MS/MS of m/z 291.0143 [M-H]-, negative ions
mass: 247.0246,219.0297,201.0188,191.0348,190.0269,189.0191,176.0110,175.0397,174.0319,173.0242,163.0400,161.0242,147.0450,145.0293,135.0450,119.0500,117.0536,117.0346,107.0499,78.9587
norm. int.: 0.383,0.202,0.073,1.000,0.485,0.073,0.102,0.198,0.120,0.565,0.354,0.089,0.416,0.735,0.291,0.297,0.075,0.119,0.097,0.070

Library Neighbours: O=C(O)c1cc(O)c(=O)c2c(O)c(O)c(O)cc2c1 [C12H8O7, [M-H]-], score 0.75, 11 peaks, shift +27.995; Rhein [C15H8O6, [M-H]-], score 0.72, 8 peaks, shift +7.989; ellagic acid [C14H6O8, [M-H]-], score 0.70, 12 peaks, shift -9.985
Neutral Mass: 292.0219
Formula: C13H8O8
Precursor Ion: C13H7O8-
Fragments: 247.0246 C12H7O6-; 219.0297 C11H7O5-; 191.0348 C10H7O4-; 190.0269 C10H6O4-; 175.0397 C10H7O3-; 174.0319 C10H6O3-; 173.0242 C10H5O3-; 163.0400 C9H7O3-
Rdbe: 10
Np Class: Shikimates and Phenylpropanoids / Coumarins
Smiles: O=C1CC(C(=O)O)c2c1oc(=O)c1cc(O)c(O)c(O)c21
Name: (1S)-7,8,9-trihydroxy-3,5-dioxo-1,2-dihydrocyclopenta[c]isochromene-1-carboxylic acid
Reported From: Punica granatum, Phyllanthus niruri and others
Instrument: Orbitrap ID-X
Collision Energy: NCE 60%
